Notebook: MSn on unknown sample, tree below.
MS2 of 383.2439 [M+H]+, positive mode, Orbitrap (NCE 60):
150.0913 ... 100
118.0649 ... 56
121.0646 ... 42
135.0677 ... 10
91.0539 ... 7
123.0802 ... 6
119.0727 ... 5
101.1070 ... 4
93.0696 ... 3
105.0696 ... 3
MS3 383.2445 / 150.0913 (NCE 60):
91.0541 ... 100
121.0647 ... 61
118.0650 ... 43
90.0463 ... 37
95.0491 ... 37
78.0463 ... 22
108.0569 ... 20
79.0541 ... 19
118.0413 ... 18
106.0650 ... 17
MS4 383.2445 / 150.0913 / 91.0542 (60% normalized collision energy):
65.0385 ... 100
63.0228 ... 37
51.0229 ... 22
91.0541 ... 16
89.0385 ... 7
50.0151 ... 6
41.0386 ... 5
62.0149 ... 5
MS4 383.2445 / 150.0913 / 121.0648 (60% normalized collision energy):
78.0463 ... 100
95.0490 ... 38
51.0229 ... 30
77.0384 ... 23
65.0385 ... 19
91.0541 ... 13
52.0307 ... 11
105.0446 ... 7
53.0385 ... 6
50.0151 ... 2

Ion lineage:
C22H31N4O2+, minus C13H19N3O gives C9H12NO+, minus C2H5NO gives C7H7+
C22H31N4O2+, minus C13H19N3O gives C9H12NO+, minus CH3N gives C8H9O+
{"formula": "C22H30N4O2", "smiles": "COc1ccc(C(CNC(=O)Nc2cccc(C)c2)N2CCN(C)CC2)cc1"}
